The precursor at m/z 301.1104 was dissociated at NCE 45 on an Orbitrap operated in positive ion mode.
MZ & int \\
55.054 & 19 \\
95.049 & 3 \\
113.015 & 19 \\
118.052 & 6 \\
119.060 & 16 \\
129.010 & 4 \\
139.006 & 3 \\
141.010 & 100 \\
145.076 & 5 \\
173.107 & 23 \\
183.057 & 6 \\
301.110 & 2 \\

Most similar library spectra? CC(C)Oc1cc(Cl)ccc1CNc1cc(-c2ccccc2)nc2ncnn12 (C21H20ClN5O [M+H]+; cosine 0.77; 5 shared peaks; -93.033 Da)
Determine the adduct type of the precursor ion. [M+H]+
Candidate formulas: C9H19Cl2FN6 (-0.3 ppm), C17H17ClN2O (+0.6 ppm), C16H17N2O2P (+1.2 ppm), C9H15F3N4O4 (-4.7 ppm); 21 CHNOPSFCl formulas within 5 ppm
Give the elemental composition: C17H17ClN2O
Key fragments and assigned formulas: 173.107 C11H13N2+, 141.010 C7H6ClO+, 113.015 C6H6Cl+
Q: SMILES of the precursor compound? Clc1ccc(OCCCCn2cnc3ccccc32)cc1
